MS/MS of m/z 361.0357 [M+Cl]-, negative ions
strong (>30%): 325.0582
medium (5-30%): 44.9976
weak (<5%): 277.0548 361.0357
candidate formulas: C8H7F5N8O (0.0 ppm), C8H16ClN6O4P (+1.2 ppm), C10H11ClF4N6 (-2.1 ppm), C15H16ClFN2OS (+2.2 ppm); 46 CHNOPSFCl formulas within 5 ppm
formula: C15H16ClFN2OS
neutral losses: ClH (hydrogen chloride) to 325.0582
smiles: CSCCC(C(=O)Nc1ccc(F)c(Cl)c1)n1cccc1
instrument: Orbitrap ID-X
collision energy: NCE 15%
